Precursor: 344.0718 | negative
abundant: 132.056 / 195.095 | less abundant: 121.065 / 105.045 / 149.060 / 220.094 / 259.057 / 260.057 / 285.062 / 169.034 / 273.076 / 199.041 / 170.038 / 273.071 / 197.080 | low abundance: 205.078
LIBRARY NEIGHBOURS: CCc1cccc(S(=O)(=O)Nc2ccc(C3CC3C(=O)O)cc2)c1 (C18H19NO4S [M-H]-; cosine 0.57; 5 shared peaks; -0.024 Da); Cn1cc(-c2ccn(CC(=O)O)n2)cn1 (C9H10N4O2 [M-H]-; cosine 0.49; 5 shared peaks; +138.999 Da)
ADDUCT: [M-H]-
FORMULA: C16H15N3O4S
FRAGMENTS: 132.056 C7H6N3-; 121.065 C8H9O-; 105.045 C6H5N2-
GROUPS: carboxylic acid, nitrile, sulfonamide, benzene ring, pyridine
SMILES: Cc1cc(S(=O)(=O)NCc2ccc(C#N)cn2)cc(C(=O)O)c1C
INSTRUMENT: Bruker timsTOF Pro 2
COLLISION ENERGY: 40 eV
CCS: 177.5
